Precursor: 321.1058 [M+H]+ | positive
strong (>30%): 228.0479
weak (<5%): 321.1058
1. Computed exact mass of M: 320.0983
2. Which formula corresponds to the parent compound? C19H16N2OS
3. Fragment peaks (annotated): 228.0479 C13H10NOS+
4. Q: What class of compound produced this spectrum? Benzodiazines
5. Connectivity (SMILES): Cc1ccc(C2Nc3ccccc3C(=O)N2c2ccccc2)s1
6. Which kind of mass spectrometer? Orbitrap ID-X
7. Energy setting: NCE 20
